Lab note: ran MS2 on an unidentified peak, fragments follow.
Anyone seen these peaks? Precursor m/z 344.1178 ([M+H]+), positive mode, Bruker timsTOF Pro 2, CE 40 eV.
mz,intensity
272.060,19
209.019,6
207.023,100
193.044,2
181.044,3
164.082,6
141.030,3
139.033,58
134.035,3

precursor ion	C16H18N5O2S+
fragments	272.060 C12H10N5OS+; 207.023 C9H7N2O2S+; 164.082 C8H10N3O+; 139.033 C6H7N2S+
formula	C16H17N5O2S
rdbe	11
smiles	Cc1sc2ncc(C(=O)Nc3ccnn3CC3CC3)c(=O)n2c1C
name	N-[1-(cyclopropylmethyl)-1H-pyrazol-5-yl]-2,3-dimethyl-5-oxo-5H-[1,3]thiazolo[3,2-a]pyrimidine-6-carboxamide
